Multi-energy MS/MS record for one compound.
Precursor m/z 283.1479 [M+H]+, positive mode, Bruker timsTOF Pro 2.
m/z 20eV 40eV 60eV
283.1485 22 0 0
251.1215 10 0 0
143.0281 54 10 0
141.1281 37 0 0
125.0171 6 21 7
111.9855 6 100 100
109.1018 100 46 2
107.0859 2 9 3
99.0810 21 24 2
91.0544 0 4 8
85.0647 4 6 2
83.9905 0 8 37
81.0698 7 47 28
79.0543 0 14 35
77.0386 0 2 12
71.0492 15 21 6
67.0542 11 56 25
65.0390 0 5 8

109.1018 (C8H13+) dominates at low energy and 111.9855 (C4H2NOS+) at high energy.
Fragment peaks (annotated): 251.1215 C13H19N2OS+, 143.0281 C5H7N2OS+, 141.1281 C9H17O+, 125.0171 C5H5N2S+, 111.9855 C4H2NOS+, 109.1018 C8H13+, 99.0810 C6H11O+, 83.9905 C3H2NS+
Neutral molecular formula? C14H22N2O2S
Deduced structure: CCC1(CC)C(OC)CC1N(C)C(=O)c1cscn1
